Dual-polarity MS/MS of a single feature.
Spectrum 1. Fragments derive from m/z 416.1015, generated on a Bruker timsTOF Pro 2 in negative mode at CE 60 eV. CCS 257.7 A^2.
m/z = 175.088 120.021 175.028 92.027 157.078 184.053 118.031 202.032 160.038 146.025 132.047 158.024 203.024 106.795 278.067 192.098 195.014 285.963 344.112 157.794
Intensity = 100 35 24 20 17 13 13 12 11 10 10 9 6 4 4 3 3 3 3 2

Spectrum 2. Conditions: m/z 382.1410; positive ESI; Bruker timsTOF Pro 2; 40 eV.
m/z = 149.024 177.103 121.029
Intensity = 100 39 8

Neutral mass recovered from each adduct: 381.1321 from 416.1015 as [M+Cl]-, 381.1337 from 382.1410 as [M+H]+.
1. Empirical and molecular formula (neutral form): C20H19N3O5
2. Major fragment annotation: from the [M+Cl]- precursor, 175.088 C10H11N2O-, 157.078 C10H9N2-, 146.025 C8H4NO2-, 132.047 C8H6NO-, 118.031 C7H4NO-
3. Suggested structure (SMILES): O=C(CNC(=O)c1ccc2c(c1)OCO2)Nc1cccc(N2CCCC2=O)c1
